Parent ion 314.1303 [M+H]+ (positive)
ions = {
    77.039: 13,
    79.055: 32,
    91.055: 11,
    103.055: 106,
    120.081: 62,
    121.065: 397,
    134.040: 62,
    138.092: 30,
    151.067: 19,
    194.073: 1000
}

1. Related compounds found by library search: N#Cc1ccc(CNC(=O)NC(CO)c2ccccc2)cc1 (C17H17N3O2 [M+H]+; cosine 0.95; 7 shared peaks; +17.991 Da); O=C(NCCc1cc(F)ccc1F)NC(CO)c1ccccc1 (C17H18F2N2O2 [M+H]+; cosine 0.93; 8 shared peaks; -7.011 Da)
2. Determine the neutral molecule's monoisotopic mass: 313.1227
3. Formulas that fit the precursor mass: C10H16FN9S (-1.0 ppm), C17H16FN3O2 (+1.2 ppm), C20H15N3O (+4.8 ppm), C17H19N3OS (-5.9 ppm); 35 CHNOPSFCl formulas within 10 ppm
4. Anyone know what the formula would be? C17H16FN3O2
5. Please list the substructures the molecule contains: alcohol, nitrile, urea, benzene ring, aryl fluoride
6. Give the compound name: 3-[(5-cyano-2-fluorophenyl)methyl]-1-(2-hydroxy-1-phenylethyl)urea
7. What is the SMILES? N#Cc1ccc(F)c(CNC(=O)NC(CO)c2ccccc2)c1
8. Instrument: Bruker timsTOF Pro 2
9. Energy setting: 20 eV
10. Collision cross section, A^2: 171.3
